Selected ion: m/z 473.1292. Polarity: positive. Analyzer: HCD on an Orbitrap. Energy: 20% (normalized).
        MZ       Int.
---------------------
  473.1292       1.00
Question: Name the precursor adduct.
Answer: [M+H]+
Question: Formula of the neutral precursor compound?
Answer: C27H22Cl2N4
